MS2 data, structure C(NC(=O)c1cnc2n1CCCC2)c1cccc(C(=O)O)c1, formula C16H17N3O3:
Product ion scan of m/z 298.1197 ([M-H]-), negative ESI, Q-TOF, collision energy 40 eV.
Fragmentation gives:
226.098:1000 (C13H12N3O-)
93.046:770 (C5H5N2-)
121.077:445 (C7H9N2-)
164.085:343 (C8H10N3O-)
213.090:60
104.050:31 (C7H6N-)
213.087:26
Ion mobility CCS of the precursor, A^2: 173.8
